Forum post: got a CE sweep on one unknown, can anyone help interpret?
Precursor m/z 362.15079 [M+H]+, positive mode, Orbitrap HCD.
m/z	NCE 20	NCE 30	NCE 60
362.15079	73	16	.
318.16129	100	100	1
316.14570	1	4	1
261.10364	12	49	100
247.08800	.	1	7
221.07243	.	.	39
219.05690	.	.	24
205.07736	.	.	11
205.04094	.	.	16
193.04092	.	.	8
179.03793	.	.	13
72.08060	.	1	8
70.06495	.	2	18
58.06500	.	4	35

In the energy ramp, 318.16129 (C17H21FN3O2+) starts as the base peak and 261.10364 (C14H14FN2O2+) ends as it.
Q: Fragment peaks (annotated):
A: 318.16129 C17H21FN3O2+; 261.10364 C14H14FN2O2+; 221.07243 C11H10FN2O2+; 219.05690 C11H8FN2O2+; 205.07736 C11H10FN2O+; 205.04094 C10H6FN2O2+; 179.03793 C9H6FNO2+; 70.06495 C4H8N+
Q: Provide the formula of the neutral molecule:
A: C18H20FN3O4
Q: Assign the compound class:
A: Organoheterocyclic compounds > Quinolines and derivatives > Quinoline carboxylic acids
Q: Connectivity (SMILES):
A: CC1COc2c(N3CCN(C)CC3)c(F)cc3c(=O)c(C(=O)O)cn1c23
Q: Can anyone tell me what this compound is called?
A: Levofloxacin
Q: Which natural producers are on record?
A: Streptomyces hygroscopicus
